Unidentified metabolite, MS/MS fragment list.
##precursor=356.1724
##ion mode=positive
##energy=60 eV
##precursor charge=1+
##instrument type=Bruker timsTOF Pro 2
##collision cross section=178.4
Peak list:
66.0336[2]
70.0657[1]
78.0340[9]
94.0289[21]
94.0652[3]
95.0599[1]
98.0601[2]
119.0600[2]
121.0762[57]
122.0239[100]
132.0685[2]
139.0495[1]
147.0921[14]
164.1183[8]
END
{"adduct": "[M+H]+", "neutral_mass": "355.1644", "precursor_ion": "C18H22N5O3+", "fragments": "164.1183 C9H14N3+, 147.0921 C9H11N2+, 122.0239 C6H4NO2+, 121.0762 C7H9N2+, 94.0289 C5H4NO+, 78.0340 C5H4N+", "formula": "C18H21N5O3", "rdbe": "11", "groups": "amide, pyridine, piperazine", "smiles": "O=C(NCCC(=O)N1CCN(c2ccccn2)CC1)c1ccc(O)nc1"}
